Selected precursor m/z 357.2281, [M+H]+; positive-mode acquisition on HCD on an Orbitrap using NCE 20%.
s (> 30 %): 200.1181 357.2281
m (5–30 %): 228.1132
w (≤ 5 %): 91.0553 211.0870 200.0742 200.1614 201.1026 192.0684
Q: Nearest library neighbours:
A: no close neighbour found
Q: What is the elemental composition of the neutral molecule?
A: C20H28N4O2
Q: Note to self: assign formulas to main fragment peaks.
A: 228.1132 C13H14N3O+, 200.1181 C12H14N3+
Q: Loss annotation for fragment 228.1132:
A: C7H15NO
Q: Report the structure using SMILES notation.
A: n1cn(Cc2ccccc2)cc1CC(N)C(=O)NC(C)C1CCOCC1
